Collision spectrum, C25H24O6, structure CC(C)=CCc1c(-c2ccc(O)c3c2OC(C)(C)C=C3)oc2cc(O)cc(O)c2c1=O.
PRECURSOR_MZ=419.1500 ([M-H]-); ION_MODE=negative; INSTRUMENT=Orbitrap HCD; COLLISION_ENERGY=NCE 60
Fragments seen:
# ABUNDANT (>30%)
151.003 231.065
# LESS ABUNDANT (5-30%)
89.039 107.013 107.050 125.024 149.024 175.076 187.076 243.065 309.040 335.055 349.071
# LOW ABUNDANCE (<5%)
291.065 321.076 333.076
